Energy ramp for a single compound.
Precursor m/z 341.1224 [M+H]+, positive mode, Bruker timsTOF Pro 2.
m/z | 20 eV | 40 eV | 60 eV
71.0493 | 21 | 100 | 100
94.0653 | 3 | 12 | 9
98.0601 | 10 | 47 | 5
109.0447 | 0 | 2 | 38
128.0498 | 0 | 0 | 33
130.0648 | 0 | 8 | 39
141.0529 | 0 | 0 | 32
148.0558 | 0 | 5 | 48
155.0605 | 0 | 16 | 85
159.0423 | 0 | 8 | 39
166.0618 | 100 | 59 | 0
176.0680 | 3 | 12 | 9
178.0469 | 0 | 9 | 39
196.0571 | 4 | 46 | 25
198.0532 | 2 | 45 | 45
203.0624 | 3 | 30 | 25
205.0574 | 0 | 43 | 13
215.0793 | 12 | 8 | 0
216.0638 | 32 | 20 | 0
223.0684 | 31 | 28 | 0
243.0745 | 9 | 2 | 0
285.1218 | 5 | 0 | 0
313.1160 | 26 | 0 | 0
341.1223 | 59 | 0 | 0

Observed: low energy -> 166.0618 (C7H8N3O2+) base peak; high energy -> 71.0493 (C4H7O+) base peak.
{"formula": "C15H15F3N4O2", "smiles": "Cc1ccc(C(F)(F)F)cc1NC(=O)c1cn(C2CCOC2)nn1", "name": "N-[2-methyl-5-(trifluoromethyl)phenyl]-1-(oxolan-3-yl)-1H-1,2,3-triazole-4-carboxamide"}
